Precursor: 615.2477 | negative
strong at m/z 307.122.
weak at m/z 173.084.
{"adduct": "[2M-H]-", "formula": "C17H16N4O2", "fragments": "307.122 C17H15N4O2-, 173.084 C9H9N4-", "groups": "amide, phenol, benzene ring", "smiles": "Cn1cnc(-c2cccc(NC(=O)Cc3ccc(O)cc3)c2)n1", "instrument": "Bruker timsTOF Pro 2", "collision_energy": "40 eV", "ccs": "234.8"}
